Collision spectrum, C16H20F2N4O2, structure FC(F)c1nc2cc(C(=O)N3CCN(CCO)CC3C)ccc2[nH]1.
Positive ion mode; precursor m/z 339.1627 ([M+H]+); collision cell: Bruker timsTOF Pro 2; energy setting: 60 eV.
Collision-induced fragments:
strong (>30%): 117.045 [C7H5N2+] 167.042 [C8H5F2N2+] 195.042
medium (5-30%): 90.034 116.037 [C7H4N2+] 140.031 147.036 [C8H4FN2+] 175.031
weak (<5%): 102.035 102.092 [C5H12NO+] 120.025 127.030 145.134 [C7H17N2O+] 148.035 185.053
CCS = 186.9
